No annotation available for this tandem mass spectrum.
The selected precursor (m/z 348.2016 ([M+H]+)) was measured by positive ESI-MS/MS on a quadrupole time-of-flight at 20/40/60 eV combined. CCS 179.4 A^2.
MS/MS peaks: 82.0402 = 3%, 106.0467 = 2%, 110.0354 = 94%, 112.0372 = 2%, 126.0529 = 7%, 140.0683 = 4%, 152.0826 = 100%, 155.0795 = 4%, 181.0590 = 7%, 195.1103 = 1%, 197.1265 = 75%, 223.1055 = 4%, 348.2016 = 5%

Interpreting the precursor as [M+H]+ gives M = 348.2016 - 1.0073, i.e. 347.1943 Da.
My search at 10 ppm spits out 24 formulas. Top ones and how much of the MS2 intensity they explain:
C11H26N9O2P -1.1 ppm, 99%
C15H24F3N5O +3.0 ppm, 100%
C17H25N5O3 -4.1 ppm, 100%
Same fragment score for C15H24F3N5O and C17H25N5O3; reported formula C15H24F3N5O (error +3.0 ppm, RDBE 5).
Main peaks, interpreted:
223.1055 C9H14F3N2O+, loss of C6H11N3
197.1265 C8H16F3N2+, loss of C7H9N3O
181.0590 C6H8F3N2O+, loss of C9H17N3
155.0795 C5H10F3N2+, loss of C10H15N3O
152.0826 C7H10N3O+, loss of C8H15F3N2
126.0529 C4H7F3N+, loss of C11H18N4O
110.0354 C4H4N3O+, loss of C11H21F3N2
Best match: 6-methyl-N-[1-(propan-2-yl)-1H-pyrazol-4-yl]-4-(2,2,2-trifluoroethyl)-1,4-diazepane-1-carboxamide (C15H24F3N5O), SMILES CC1CN(CC(F)(F)F)CCN(C(=O)Nc2cnn(C(C)C)c2)C1
